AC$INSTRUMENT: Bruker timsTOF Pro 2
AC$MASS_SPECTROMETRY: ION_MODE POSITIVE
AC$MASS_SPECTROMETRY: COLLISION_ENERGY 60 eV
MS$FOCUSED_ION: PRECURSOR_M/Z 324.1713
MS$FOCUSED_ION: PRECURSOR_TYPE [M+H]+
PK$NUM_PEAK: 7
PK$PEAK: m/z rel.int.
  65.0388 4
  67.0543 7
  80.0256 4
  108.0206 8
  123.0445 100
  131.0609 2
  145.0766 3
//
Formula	C19H21N3O2
Smiles	CCc1ccc(C(=O)N2CCCN(c3ccccc3C#N)CC2)o1
